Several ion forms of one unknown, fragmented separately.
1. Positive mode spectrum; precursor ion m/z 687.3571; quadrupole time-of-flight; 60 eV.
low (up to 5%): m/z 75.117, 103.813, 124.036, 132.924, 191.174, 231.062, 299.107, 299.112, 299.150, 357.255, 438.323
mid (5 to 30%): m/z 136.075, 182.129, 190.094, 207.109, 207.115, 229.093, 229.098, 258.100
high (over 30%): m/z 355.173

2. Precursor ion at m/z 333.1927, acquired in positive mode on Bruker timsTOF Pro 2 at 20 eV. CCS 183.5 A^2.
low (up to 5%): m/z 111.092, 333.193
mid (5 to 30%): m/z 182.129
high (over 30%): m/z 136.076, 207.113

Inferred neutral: 332.1839 from 687.3571 as [2M+Na]+; 332.1854 from 333.1927 as [M+H]+
From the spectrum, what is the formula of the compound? C17H24N4O3. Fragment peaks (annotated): from the [2M+Na]+ precursor, 355.173 C17H24N4NaO3+; 299.150 C16H19N4O2+; 299.112 C13H16N4NaO3+; 182.129 C9H16N3O+; 136.075 C8H10NO+. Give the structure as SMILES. COc1cccc(NC(=O)CN(C)Cc2nc(CC(C)C)no2)c1.
